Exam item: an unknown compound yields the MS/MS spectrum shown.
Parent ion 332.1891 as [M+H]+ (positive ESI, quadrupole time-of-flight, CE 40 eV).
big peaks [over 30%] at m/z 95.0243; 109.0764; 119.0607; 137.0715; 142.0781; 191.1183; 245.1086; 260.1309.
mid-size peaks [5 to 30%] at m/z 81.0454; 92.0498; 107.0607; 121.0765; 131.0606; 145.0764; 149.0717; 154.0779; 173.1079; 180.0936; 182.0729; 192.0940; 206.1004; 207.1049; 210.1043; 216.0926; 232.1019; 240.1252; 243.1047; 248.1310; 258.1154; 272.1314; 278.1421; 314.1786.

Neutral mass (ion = [M+H]+): 332.1891 - 1.0073 = 331.1818 Da.
Formula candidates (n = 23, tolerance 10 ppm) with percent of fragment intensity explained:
C17H22FN5O +3.0 ppm, 99%
C20H21N5 +6.4 ppm, 73%
C12H25N7O2S +8.4 ppm, 73%
m/z 149.0717 unexplained by C20H21N5; explained by C17H22FN5O as C8H9N2O+.
Scoring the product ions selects C17H22FN5O (mass error +3.0 ppm, RDBE 9).
The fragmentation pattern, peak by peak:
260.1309 C13H15FN5+, loss of C4H8O
191.1183 C11H15N2O+, loss of C6H8FN3
142.0781 C6H9FN3+, loss of C11H14N2O
137.0715 C7H9N2O+, loss of C10H14FN3
119.0607 C7H7N2+, loss of C10H16FN3O
109.0764 C6H9N2+, loss of C11H14FN3O
95.0243 C4H3N2O+, loss of C13H20FN3
Fragment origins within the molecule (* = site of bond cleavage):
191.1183 *C1CCOC1c1ccnn1CC1CC1
142.0781 *Nc1ncnc(CC)c1F
137.0715 *C1CCOC1c1ccnn1*
119.0607 *c1ccnn1CC1CC1
Match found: C17H22FN5O / CCc1ncnc(NC2CCOC2c2ccnn2CC2CC2)c1F
